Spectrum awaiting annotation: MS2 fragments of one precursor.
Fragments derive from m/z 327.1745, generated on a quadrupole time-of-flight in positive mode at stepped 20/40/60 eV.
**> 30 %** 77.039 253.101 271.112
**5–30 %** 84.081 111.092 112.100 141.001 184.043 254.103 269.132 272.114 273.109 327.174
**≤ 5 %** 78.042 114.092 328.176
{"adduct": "[M+H]+", "formula": "C16H26N2O3S", "smiles": "CC1(C)CC(NCCNS(=O)(=O)c2ccccc2)C(C)(C)O1"}
